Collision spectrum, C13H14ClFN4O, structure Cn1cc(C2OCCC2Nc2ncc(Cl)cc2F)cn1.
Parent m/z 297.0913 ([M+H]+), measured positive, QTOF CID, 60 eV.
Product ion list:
High (> 30 %): 95.061 129.986 [C5H2ClFN+] 159.013 [C6H5ClFN2+]
Mid (5–30 %): 80.050 [C5H6N+] 109.980 [C5HClN+] 111.995 [C5H3ClN+] 118.053 [C7H6N2+] 121.078 132.001 [C5H4ClFN+] 133.076 [C8H9N2+] 146.004
Ion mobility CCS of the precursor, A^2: 167.6
